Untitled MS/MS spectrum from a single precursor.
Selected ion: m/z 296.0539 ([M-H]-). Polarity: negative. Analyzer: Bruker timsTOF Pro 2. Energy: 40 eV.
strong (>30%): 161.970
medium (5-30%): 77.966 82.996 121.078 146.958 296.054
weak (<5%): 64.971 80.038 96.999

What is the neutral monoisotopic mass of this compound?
297.0606
Formula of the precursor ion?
C12H14N3O2S2-
From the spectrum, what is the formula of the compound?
C12H15N3O2S2
Identify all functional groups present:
sulfonamide, thiophene, imidazole
What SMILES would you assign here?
O=S(=O)(NCC1CCn2ccnc2C1)c1cccs1
